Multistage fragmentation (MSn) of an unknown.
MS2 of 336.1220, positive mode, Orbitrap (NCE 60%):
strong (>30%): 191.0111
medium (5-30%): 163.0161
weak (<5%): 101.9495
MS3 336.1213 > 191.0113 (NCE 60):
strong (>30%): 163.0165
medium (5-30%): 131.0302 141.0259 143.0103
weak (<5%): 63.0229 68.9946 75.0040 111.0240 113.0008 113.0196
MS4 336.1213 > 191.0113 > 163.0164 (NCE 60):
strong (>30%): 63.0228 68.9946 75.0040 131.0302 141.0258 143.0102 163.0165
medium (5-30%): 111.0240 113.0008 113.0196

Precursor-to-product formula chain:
C15H18F4NO3+ -(C7H15NO2)-> C8H3F4O+ -(CO)-> C7H3F4+
1. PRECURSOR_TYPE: [M+H]+
2. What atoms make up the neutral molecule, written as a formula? C15H17F4NO3
3. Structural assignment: COCC1(O)CCN(C(=O)c2cc(C(F)(F)F)ccc2F)CC1
